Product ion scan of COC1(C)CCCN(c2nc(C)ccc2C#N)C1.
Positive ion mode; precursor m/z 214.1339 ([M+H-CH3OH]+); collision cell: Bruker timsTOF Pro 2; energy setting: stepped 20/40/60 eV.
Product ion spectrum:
82.0659; 5% | 90.0346; 16% | 117.0454; 25% | 119.0612; 11% | 134.0716; 7% | 146.0723; 63% | 159.0925; 5% | 171.0795; 9% | 181.0766; 7% | 182.0839; 10% | 186.1034; 55% | 187.1235; 17% | 197.1081; 31% | 199.1112; 6% | 214.1344; 100%
Ion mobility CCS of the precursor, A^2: 147.1
